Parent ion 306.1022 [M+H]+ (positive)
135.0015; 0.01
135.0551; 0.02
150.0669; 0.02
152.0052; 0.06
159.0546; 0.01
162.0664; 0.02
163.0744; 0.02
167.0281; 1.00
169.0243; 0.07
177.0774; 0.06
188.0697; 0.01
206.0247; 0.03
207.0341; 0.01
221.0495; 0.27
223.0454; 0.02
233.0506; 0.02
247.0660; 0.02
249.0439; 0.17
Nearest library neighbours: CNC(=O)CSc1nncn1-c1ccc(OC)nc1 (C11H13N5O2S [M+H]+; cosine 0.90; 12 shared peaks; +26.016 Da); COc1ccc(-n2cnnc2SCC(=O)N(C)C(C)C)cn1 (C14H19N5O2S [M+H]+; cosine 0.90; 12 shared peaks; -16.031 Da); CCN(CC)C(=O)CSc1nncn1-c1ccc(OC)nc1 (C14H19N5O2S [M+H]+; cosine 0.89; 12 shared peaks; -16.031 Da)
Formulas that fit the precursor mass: C11H9F2N9 (+0.1 ppm), C13H15N5O2S (+0.9 ppm), C12H20ClN3O2S (-5.1 ppm), C20H16ClN (-7.2 ppm); 47 CHNOPSFCl formulas within 10 ppm
Assigned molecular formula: C13H15N5O2S
Structure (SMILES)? COc1ccc(-n2cnnc2SCC(=O)NC2CC2)cn1
Instrument: Bruker timsTOF Pro 2
Which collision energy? 40 eV
CCS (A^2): 171.9
